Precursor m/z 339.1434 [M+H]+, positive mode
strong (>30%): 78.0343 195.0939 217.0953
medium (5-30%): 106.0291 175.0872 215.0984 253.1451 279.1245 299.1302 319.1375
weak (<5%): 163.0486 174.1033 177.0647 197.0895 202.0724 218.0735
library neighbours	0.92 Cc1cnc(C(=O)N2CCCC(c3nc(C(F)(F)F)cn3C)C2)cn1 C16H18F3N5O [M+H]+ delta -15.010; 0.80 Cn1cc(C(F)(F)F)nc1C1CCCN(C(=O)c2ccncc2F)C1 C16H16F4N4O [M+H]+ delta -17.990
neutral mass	338.1354
formula	C16H17F3N4O
precursor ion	C16H18F3N4O+
fragments	319.1375 C16H17F2N4O+; 299.1302 C16H16FN4O+; 279.1245 C16H15N4O+; 253.1451 C15H17N4+; 217.0953 C10H12F3N2+; 175.0872 C10H11N2O+; 106.0291 C6H4NO+; 78.0343 C5H4N+
smiles	Cn1cc(C(F)(F)F)nc1C1CCCN(C(=O)c2ccccn2)C1
instrument	Bruker timsTOF Pro 2
collision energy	40 eV
ccs	167.9
